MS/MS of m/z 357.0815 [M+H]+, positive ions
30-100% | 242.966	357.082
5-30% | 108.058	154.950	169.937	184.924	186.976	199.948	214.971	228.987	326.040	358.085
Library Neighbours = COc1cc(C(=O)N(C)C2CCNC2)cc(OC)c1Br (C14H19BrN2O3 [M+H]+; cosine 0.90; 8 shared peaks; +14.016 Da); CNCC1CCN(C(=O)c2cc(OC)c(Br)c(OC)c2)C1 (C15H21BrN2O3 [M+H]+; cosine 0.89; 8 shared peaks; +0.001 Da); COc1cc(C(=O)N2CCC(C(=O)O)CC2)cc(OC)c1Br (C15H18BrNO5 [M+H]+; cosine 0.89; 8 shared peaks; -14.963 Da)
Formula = C15H21BrN2O3
Fragments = 242.966 C9H8BrO3+, 214.971 C8H8BrO2+, 199.948 C7H5BrO2+, 186.976 C7H8BrO+, 154.950 C6H4Br+
Groups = amide, methoxy, secondary amine, benzene ring, piperidine, aryl bromide
Smiles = CNC1CCN(C(=O)c2cc(OC)c(Br)c(OC)c2)CC1
Instrument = Bruker timsTOF Pro 2
Collision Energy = stepped 20/40/60 eV
Ccs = 180.5
